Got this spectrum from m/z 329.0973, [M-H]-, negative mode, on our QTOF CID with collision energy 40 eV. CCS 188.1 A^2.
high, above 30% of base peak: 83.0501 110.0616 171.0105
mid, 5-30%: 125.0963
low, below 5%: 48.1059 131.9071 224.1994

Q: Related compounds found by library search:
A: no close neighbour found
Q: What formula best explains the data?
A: C14H19FN2O4S
Q: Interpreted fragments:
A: 110.0616 C6H8NO-, 83.0501 C5H7O-
Q: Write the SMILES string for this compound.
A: COc1ccc(S(=O)(=O)N2CC(NC(=O)C(C)(C)F)C2)cc1
